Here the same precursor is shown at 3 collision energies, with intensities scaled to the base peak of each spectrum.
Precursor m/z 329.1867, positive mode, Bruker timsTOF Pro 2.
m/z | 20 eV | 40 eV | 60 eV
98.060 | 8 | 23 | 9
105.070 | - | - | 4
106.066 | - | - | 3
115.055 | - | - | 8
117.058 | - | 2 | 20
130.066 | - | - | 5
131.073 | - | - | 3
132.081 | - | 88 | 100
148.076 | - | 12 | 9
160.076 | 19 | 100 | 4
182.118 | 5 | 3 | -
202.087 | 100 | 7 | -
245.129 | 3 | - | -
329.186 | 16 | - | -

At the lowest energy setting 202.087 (C12H12NO2+) is the base peak; at the highest, 132.081 (C9H10N+) is.
adduct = [M+H]+
fragments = 202.087 C12H12NO2+, 160.076 C10H10NO+, 148.076 C9H10NO+, 132.081 C9H10N+, 117.058 C8H7N+, 98.060 C5H8NO+
formula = C19H24N2O3
name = 1-[3-(3-cyclopropylmorpholin-4-yl)-3-oxopropyl]-1,2,3,4-tetrahydroquinolin-2-one
smiles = C1CC(=O)N(CCC(=O)N2CCOCC2C2CC2)c2ccccc21
